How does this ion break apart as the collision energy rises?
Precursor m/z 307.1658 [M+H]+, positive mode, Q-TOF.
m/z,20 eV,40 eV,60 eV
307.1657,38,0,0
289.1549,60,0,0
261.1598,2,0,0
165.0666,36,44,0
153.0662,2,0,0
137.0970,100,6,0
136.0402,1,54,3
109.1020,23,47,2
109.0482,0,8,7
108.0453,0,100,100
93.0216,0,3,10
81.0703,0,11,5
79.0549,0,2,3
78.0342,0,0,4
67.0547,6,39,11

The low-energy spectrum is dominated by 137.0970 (C9H13O+), the high-energy spectrum by 108.0453 (C6H6NO+).
{"formula": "C16H22N2O4", "smiles": "C1CCCCC1C(CNC(=O)c1cc(OC)ccn1)C(=O)O"}
